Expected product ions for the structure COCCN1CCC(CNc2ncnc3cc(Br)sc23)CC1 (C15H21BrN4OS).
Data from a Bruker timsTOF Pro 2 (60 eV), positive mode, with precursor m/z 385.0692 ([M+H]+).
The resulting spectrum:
# above 30% of base peak
98.097 [C6H12N+] 124.113 [C8H14N+] 156.139 [C9H18NO+] 212.911 [C6H2BrN2S+] 241.938 [C7H5BrN3S+]
# 5-30%
70.066 [C4H8N+] 79.055 [C6H7+] 95.073 [C6H9N+] 102.090 [C5H12NO+] 109.088 [C7H11N+] 213.922 [C6H3BrN2S+] 214.928 [C6H4BrN2S+]
# below 5%
69.071 [C5H9+] 72.083 [C4H10N+] 77.040 [C6H5+] 81.068 122.097 [C8H12N+] 229.939 [C6H5BrN3S+]
CCS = 181.3
